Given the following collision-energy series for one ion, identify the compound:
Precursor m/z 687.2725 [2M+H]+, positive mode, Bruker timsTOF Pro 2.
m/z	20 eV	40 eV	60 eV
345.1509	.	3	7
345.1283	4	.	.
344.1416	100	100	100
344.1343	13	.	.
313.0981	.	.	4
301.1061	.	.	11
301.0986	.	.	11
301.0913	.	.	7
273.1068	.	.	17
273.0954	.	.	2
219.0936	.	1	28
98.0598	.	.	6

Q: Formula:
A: C18H18FN3O3
Q: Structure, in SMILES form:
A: CN1CC(C(=O)NCc2ccnc(Oc3ccc(F)cc3)c2)CC1=O
